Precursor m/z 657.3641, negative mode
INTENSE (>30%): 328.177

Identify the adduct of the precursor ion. [2M-H]-. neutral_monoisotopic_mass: 329.1852. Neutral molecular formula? C17H23N5O2. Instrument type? Bruker timsTOF Pro 2. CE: 20 eV. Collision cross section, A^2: 259.8.
